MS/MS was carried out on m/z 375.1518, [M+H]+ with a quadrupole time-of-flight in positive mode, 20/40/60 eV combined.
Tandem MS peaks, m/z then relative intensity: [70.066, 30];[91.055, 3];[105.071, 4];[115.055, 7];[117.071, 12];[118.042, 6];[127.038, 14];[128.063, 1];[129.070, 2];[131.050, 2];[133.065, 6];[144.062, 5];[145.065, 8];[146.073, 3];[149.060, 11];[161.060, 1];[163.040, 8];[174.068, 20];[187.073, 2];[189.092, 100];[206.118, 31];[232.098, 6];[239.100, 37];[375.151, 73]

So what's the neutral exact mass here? 374.1442
Precursor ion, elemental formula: C20H21F2N2O3+
Fragmentation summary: 239.100 C12H13F2N2O+, 206.118 C12H16NO2+, 70.066 C4H8N+
m/z 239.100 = C12H13F2N2O+
What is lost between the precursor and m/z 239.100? C8H8O2
Do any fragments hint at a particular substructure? 91.055 = benzyl/tropylium, 70.066 = pyrrolinium (proline/pyrrolidine immonium)
MolecularFormula: C20H20F2N2O3
Equivalents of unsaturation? 11
Identify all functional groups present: urea; benzene ring; pyrrolidine; aryl fluoride
Write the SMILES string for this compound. O=C(NCc1cc(F)ccc1F)N1CCCC1c1cccc2c1OCCO2
Compound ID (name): N-[(2,5-difluorophenyl)methyl]-2-(2,3-dihydro-1,4-benzodioxin-5-yl)pyrrolidine-1-carboxamide
